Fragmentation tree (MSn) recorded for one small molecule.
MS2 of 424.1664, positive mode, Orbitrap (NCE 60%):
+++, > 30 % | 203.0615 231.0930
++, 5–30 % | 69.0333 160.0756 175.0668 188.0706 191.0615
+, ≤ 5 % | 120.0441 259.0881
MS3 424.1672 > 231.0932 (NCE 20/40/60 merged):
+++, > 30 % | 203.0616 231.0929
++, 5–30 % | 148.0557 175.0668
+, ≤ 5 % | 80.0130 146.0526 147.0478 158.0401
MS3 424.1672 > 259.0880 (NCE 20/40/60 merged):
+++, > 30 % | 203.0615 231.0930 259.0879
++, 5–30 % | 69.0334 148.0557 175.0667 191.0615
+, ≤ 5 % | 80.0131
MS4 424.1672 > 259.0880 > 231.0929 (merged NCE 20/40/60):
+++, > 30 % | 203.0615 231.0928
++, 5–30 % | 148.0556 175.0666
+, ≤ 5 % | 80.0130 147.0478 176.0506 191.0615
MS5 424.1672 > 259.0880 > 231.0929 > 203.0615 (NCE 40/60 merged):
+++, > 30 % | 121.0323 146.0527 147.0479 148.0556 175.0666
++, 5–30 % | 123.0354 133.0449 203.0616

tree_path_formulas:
C23H23FN3O4+ -(C10H11NO3)-> C13H12FN2O+
C23H23FN3O4+ -(C9H11NO2)-> C14H12FN2O2+ -(CO)-> C13H12FN2O+ -(C2H4)-> C11H8FN2O+
Adduct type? [M+H]+
Formula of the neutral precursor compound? C23H22FN3O4
Report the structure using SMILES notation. c1(-c2ccc(=O)n(CCCC(=O)Nc3ccccc3C(=O)OCC)n2)ccc(F)cc1
